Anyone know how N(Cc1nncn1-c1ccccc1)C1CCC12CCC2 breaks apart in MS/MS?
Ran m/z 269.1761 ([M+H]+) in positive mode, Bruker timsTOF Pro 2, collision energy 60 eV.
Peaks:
146.0724 [100] 77.0393 [72] 91.0548 [33] 104.0501 [26] 119.0615 [12] 95.0863 [12] 108.0819 [7] 93.0704 [6] 117.0581 [6] 92.0498 [6] 79.0550 [5] 94.0654 [5]
CCS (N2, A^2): 167.3
